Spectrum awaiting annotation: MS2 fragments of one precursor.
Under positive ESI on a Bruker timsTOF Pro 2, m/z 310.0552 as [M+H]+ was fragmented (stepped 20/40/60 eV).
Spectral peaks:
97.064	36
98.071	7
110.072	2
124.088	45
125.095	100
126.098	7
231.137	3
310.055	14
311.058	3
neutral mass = 309.0477
precursor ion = C13H17BrN3O+
fragments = 124.088 C6H10N3+
formula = C13H16BrN3O
rdbe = 7
groups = benzene ring, aryl bromide
smiles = CCn1c(C)nnc1COc1ccc(Br)cc1C
name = 3-[(4-bromo-2-methylphenoxy)methyl]-4-ethyl-5-methyl-4H-1,2,4-triazole
